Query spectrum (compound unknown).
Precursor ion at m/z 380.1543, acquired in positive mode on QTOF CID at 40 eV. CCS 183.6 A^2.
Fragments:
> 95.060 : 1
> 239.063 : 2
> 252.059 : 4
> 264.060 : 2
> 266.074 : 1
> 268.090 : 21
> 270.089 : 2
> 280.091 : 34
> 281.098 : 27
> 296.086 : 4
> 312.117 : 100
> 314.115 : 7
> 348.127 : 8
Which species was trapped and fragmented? [M+H]+
What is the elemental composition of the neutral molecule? C20H21N5OS
Exam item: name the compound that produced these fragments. 2-(methoxymethyl)-N-methyl-5-phenyl-N-[2-(1H-pyrazol-1-yl)ethyl]thieno[2,3-d]pyrimidin-4-amine
SMILES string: COCc1nc(N(C)CCn2cccn2)c2c(-c3ccccc3)csc2n1
